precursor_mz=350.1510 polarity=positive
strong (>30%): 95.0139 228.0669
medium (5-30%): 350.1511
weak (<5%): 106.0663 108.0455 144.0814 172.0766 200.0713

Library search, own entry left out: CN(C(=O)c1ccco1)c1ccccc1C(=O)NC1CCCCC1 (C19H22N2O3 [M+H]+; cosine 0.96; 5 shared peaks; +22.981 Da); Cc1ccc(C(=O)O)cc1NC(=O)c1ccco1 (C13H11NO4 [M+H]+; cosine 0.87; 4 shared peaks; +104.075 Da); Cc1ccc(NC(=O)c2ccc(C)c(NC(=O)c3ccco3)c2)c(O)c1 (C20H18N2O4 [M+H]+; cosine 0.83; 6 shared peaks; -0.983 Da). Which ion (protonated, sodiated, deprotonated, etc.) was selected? [M+H]+. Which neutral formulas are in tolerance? C19H24ClNO3 (-2.1 ppm), C20H19N3O3 (+3.1 ppm), C17H21ClFN5 (-9.2 ppm); 64 CHNOPSFCl formulas within 10 ppm. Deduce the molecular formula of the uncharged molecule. C20H19N3O3. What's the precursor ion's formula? C20H20N3O3+. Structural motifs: amide, benzene ring, pyridine, furan. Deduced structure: CC(NC(=O)c1ccccc1N(C)C(=O)c1ccco1)c1cccnc1. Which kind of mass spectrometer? Bruker timsTOF Pro 2. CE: 20/40/60 eV combined. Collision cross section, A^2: 173.7.
